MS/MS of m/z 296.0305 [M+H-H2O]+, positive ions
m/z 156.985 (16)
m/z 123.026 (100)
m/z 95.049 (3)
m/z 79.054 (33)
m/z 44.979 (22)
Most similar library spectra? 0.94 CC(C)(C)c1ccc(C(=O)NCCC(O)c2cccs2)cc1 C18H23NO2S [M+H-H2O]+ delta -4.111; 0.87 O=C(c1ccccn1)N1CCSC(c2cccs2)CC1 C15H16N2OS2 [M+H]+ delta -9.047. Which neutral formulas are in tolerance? C14H13ClFNO2S (-0.5 ppm), C9H10F3N3O4S (-2.0 ppm), C11H14ClF2NO3S (-4.2 ppm); 39 CHNOPSFCl formulas within 5 ppm. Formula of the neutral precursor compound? C14H13ClFNO2S. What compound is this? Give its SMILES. O=C(NCCC(O)c1cccs1)c1c(F)cccc1Cl. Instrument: Orbitrap ID-X. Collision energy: NCE 60.
